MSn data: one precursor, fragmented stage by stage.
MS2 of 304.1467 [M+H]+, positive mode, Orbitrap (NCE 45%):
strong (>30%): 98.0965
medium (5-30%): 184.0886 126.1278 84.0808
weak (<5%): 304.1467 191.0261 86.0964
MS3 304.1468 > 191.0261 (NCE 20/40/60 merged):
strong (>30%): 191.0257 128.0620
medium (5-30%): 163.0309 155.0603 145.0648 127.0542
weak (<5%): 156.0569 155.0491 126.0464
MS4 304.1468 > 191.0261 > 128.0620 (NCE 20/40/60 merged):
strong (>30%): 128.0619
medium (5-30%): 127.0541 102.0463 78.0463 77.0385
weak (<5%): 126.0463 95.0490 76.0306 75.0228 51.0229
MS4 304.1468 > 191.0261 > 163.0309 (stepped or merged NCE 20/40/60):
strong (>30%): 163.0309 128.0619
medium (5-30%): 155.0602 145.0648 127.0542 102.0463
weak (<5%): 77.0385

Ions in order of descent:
C18H23ClNO+ -(C7H15N)-> C11H8ClO+ -(CClO)-> C10H8+
C18H23ClNO+ -(C7H15N)-> C11H8ClO+ -(CO)-> C10H8Cl+
- Which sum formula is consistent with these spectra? C18H22ClNO
- Annotation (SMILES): Clc1ccc(OCCCN2CCCCC2)c2ccccc12
